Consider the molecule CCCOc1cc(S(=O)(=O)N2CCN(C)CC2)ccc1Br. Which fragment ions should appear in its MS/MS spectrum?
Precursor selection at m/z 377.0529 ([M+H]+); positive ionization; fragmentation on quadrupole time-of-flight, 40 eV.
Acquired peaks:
    peak 99.092 358 "C5H11N2+"
    peak 100.100 1000 "C5H12N2+"
    peak 105.070 26 "C8H9+"
    peak 131.050 94 "C9H7O+"
    peak 149.061 27
    peak 170.946 120 "C6H4BrO+"
    peak 186.939 42
    peak 188.937 58
    peak 198.951 75
    peak 209.102 23
    peak 234.906 114 "C6H4BrO3S+"
    peak 236.902 149
    peak 236.909 45
    peak 377.057 46 "C14H22BrN2O3S+"
Ion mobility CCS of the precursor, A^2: 183.1
